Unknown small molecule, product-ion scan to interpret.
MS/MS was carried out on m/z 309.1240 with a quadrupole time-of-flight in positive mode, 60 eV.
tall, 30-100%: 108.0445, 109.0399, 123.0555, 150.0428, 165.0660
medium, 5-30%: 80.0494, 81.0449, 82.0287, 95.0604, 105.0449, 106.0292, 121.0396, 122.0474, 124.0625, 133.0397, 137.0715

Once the [M+H]+ adduct is accounted for, M = 309.1240 - 1.0073 = 308.1167 Da.
Formula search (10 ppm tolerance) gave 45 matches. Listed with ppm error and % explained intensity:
C11H16N8OS -0.2 ppm, 100%
C15H17FN2O4 -1.7 ppm, 100%
C18H16N2O3 +2.0 ppm, 100%
C13H17ClN6O +4.8 ppm, 100%
C12H17N6O2P +5.4 ppm, 100%
Result: C18H16N2O3 (+2.0 ppm, RDBE 12). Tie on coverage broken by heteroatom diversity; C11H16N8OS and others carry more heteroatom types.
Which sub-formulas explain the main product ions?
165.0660 C8H9N2O2+, loss of C10H8O
150.0428 C7H6N2O2+, loss of C11H11O
137.0715 C7H9N2O+, loss of C11H8O2
124.0625 C6H8N2O+, loss of C12H9O2
123.0555 C6H7N2O+, loss of C12H10O2
122.0474 C6H6N2O+, loss of C12H11O2
109.0399 C5H5N2O+, loss of C13H12O2
108.0445 C6H6NO+, loss of C12H11NO2
80.0494 C5H6N+, loss of C13H11NO3
The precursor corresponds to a C18H16N2O3 species with structure COc1ccc(NC(=O)COc2ccc3ccccc3c2)cn1.
